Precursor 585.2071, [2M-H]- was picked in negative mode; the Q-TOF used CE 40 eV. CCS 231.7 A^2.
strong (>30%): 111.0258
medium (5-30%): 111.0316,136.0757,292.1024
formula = C15H16FNO4
fragments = 136.0757 C8H10NO-
rdbe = 8
smiles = C(=O)(O)C1(C(=O)N2CCC(Oc3ccc(F)cc3)C2)CC1
name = 1-[3-(4-fluorophenoxy)pyrrolidine-1-carbonyl]cyclopropane-1-carboxylic acid
